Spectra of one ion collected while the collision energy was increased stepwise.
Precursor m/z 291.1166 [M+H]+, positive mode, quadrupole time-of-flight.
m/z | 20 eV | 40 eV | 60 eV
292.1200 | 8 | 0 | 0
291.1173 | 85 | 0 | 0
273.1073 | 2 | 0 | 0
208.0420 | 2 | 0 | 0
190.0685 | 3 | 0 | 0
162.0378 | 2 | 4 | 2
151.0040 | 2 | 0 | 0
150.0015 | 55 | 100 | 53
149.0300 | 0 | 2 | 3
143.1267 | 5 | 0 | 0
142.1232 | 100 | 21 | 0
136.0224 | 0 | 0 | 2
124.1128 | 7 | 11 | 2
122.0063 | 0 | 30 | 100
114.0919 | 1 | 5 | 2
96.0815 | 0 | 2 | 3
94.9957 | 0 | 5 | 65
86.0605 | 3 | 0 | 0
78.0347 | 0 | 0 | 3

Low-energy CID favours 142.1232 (C8H16NO+), whereas high-energy CID favours 122.0063 (C6H4NS+).
fragments	150.0015 C7H4NOS+, 142.1232 C8H16NO+, 124.1128 C8H14N+, 122.0063 C6H4NS+
formula	C15H18N2O2S
smiles	C1N(C(=O)c2cc3sccc3[nH]2)CC(C)OC12CCC2
